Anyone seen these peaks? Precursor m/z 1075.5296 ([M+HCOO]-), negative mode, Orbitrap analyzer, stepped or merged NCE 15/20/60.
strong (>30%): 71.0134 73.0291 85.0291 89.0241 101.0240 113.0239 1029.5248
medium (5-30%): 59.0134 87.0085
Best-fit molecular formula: C51H82O21
Natural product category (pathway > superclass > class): Terpenoids; Steroids; Spirostane steroids
Translate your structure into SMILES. CC1CCC2(OC1)OC1CC3C4CC=C5CC(OC6OC(CO)C(OC7OC(C)C(OC8OC(C)C(O)C(O)C8O)C(O)C7O)C(O)C6OC6OC(C)C(O)C(O)C6O)CCC5(C)C4CCC3(C)C1(O)C2C
Putative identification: Chonglou Saponin VII
Natural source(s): Paris polyphylla, Trachycarpus wagnerianus, Trachycarpus fortunei, Trillium erectum, among others
